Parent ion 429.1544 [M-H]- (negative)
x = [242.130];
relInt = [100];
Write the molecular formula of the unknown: C22H21F3N4O2
Annotated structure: Cc1cccc(C2=NC3(CCN(C(=O)Nc4ccccc4C(F)(F)F)CC3)NC2=O)c1
MS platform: Orbitrap ID-X
CE: NCE 30
